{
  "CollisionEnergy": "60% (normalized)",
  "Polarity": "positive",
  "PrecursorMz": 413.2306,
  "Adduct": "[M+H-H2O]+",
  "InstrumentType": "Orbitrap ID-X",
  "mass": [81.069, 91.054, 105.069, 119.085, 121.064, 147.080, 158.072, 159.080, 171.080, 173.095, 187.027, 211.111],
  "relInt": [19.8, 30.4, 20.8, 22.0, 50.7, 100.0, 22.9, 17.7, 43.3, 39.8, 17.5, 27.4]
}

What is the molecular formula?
C25H34O6
Ontology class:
Hydroxysteroids
Annotated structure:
CCCC1OC2CC3C4CCC5=CC(=O)C=CC5(C)C4C(O)CC3(C)C2(C(=O)CO)O1
Name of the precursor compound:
budesonide
